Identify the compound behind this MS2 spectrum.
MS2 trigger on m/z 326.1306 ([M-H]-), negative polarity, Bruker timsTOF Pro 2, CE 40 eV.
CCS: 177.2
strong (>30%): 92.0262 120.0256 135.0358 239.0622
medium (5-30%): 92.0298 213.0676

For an [M-H]- ion, the uncharged species has mass 326.1306 + 1.0073 = 327.1379 Da.
10 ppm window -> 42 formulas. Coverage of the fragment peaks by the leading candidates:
C18H18FN3O2 -1.3 ppm, 100%
C11H15F2N9O +3.4 ppm, 100%
C11H18FN9S -3.4 ppm, 100%
Fragment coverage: C18H18FN3O2 equals C11H15F2N9O. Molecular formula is C18H18FN3O2 (-1.3 ppm, RDBE 11).
Assigned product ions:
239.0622 C14H8FN2O-, loss of C4H9NO
135.0358 C7H4FN2-, loss of C11H13NO2
120.0256 C7H3FN-, loss of C11H14N2O2
Annotation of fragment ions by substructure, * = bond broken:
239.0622 *Oc1cccc(CNc2ccc(F)cc2C#N)c1
135.0358 *Nc1ccc(F)cc1C#N
120.0256 *c1ccc(F)cc1C#N
Identified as CN(C)C(=O)COc1cccc(CNc2ccc(F)cc2C#N)c1 (molecular formula C18H18FN3O2).
Remember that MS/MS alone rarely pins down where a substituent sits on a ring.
